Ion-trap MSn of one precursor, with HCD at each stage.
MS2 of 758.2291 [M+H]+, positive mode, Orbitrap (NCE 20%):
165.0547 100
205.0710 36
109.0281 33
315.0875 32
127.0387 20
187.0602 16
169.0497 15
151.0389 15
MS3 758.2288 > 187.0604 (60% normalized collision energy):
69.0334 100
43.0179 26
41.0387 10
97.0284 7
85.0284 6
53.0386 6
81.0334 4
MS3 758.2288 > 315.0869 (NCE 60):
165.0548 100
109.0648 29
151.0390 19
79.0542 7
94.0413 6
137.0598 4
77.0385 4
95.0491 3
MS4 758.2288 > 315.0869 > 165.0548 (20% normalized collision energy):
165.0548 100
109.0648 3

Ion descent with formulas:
C36H40NO17+ -(C28H29NO12)-> C8H11O5+
C36H40NO17+ -(C19H25NO11)-> C17H15O6+ -(C8H6O3)-> C9H9O3+
{"formula": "C36H39NO17", "smiles": "COc1cc(C)c(C(=O)Oc2cc(C)c(C(=O)Oc3cc(C)c(C(=O)NC(C)C(=O)O)c(O)c3)c(OC3OC(CO)C(O)C(O)C3OC(C)=O)c2)c(O)c1", "name": "Amidepsine I"}
